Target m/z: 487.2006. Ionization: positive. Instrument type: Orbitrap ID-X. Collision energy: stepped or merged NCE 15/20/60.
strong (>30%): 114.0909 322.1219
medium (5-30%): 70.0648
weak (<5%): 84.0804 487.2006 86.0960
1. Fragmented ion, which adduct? [M+H]+
2. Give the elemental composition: C24H30N4O5S
3. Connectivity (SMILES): CCOC(=O)c1ccccc1NC(=O)CSc1nc(=O)n(CCN2CCOCC2)c2c1CCC2
